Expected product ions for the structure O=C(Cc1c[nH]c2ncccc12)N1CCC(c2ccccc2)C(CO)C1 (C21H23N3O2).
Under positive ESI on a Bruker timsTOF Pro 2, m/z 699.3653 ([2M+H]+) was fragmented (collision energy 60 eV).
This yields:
131.0605 17 C8H7N2+
159.0547 5 C9H7N2O+
174.1274 6 C12H16N+
192.1384 23 C12H18NO+
332.1757 4 C21H22N3O+
350.1865 100 C21H24N3O2+
